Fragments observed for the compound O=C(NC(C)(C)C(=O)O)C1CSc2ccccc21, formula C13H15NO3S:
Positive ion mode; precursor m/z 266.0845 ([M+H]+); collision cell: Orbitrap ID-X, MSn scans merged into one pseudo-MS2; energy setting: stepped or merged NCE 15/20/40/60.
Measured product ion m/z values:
58.0651 = 849 C3H8N+
59.0491 = 36 C3H7O+
65.0385 = 140
91.0542 = 739 C7H7+
104.0704 = 382 C4H10NO2+
135.0263 = 999 C8H7S+
220.0792 = 472 C12H14NOS+
248.0738 = 68 C13H14NO2S+
266.0844 = 202 C13H16NO3S+
